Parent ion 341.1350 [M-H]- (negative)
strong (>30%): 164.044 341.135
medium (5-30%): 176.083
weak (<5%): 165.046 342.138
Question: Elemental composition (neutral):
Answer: C14H17F3N6O
Question: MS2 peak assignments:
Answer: 176.083 C9H10N3O-, 164.044 C5H5F3N3-
Question: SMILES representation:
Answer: CN(C)c1ccnc(CNC(=O)Nc2cn(C)nc2C(F)(F)F)c1
Question: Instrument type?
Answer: Bruker timsTOF Pro 2
Question: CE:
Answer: 20 eV
Question: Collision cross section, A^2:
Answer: 177.3
